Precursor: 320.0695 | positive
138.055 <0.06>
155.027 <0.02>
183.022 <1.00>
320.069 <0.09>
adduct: [M+H]+
neutral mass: 319.0627
candidate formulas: C15H6FN7O (+1.4 ppm), C14H13N3O4S (-1.4 ppm), C11H11F2N3O6 (+2.0 ppm), C9H13F4N3O3S (+2.7 ppm); 34 CHNOPSFCl formulas within 5 ppm
formula: C14H13N3O4S
smiles: Cc1cc(=O)nc(SCC(=O)Nc2ccc3c(c2)OCO3)[nH]1
instrument: Orbitrap ID-X
collision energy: NCE 15%
